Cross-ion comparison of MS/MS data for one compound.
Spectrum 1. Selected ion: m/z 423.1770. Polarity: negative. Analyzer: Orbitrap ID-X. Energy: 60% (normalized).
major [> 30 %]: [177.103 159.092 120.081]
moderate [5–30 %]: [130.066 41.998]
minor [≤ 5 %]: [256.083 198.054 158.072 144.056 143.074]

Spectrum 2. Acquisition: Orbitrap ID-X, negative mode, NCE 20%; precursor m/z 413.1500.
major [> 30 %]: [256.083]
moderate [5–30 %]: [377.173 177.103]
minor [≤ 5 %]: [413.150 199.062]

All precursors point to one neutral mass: 378.1788 from 423.1770 as [M+HCOO]-; 378.1806 from 413.1500 as [M+Cl]-.
What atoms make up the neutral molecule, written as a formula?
C20H22N6O2
Main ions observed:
from the [M+HCOO]- precursor, 177.103 C10H13N2O-; 159.092 C10H11N2-; 130.066 C9H8N-; 120.081 C8H10N-; 41.998 CNO-
Translate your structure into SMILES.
Cc1cccc(C)c1NC(=O)CNC(=O)NCc1ccnc(-n2ccnc2)c1
